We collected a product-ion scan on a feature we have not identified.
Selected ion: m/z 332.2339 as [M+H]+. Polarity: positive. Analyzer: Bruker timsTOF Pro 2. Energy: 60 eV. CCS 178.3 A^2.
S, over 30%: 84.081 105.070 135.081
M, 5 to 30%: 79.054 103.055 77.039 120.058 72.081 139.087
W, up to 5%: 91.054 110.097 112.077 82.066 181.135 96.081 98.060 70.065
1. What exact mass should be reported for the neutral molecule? 331.2260
2. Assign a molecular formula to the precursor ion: C19H30N3O2+
3. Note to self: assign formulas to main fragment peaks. 135.081 C9H11O+, 105.070 C8H9+, 103.055 C8H7+, 84.081 C5H10N+, 79.054 C6H7+
4. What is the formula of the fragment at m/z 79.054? C6H7+
5. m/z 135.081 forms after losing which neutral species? C10H19N3O
6. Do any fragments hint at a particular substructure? 91.054 = benzyl/tropylium; 77.039 = phenyl
7. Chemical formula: C19H29N3O2
8. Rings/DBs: 7
9. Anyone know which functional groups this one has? methoxy, tertiary amine, urea, benzene ring, pyrrolidine
10. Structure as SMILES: COc1ccccc1CCNC(=O)N1CCCC1CN1CCCC1
11. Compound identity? N-[2-(2-methoxyphenyl)ethyl]-2-[(pyrrolidin-1-yl)methyl]pyrrolidine-1-carboxamide
